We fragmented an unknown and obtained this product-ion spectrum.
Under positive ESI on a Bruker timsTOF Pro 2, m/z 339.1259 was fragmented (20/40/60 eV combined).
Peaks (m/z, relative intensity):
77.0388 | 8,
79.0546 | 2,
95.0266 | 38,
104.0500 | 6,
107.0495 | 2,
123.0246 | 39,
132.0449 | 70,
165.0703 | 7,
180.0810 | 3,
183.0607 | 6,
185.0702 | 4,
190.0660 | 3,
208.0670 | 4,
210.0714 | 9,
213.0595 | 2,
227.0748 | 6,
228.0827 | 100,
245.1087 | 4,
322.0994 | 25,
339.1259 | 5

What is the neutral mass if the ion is [M+H]+? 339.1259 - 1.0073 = 338.1186 Da.
Of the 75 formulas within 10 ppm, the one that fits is C18H15FN4O2 (+2.1 ppm, RDBE 13).
Observed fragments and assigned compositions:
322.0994 C18H13FN3O2+, loss of ammonia (H3N)
228.0827 C14H11FNO+, loss of C4H5N3O
210.0714 C14H9FN+, loss of C4H7N3O2
132.0449 C8H6NO+, loss of C10H10FN3O
123.0246 C7H4FO+, loss of C11H12N4O
104.0500 C7H6N+, loss of C11H10FN3O2
77.0388 C6H5+, loss of C12H11FN4O2; phenyl
Identified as O=C(NCc1cccc(NC(=O)c2cccc(F)c2)c1)c1cn[nH]c1 (molecular formula C18H15FN4O2).
